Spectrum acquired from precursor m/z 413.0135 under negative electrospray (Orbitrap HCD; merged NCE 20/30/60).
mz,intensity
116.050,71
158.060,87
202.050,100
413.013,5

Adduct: [M-H]-
Neutral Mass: 414.0215
Formula: C19H15BrN2O4
Smiles: CC(=O)c1cc(C(=O)OCC(=O)Nc2cccc(Br)c2)c2ccccn12
